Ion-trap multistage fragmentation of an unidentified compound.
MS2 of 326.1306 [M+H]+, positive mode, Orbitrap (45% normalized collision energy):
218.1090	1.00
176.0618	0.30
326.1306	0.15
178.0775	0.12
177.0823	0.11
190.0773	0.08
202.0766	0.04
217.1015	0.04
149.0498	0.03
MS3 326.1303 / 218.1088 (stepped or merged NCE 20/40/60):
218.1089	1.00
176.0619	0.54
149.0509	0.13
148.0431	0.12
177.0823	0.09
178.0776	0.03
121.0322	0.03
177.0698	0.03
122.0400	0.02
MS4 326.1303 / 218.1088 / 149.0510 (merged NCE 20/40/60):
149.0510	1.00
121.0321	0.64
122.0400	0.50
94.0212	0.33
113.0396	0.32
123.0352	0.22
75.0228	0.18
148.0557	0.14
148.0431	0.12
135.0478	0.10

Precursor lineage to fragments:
C18H17FN3O2+, minus C6H4O2 gives C12H13FN3+, minus C4H7N gives C8H6FN2+
1. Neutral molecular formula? C18H16FN3O2
2. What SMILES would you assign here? CN(CC1COc2ccccc2O1)c1ncnc2ccc(F)cc12
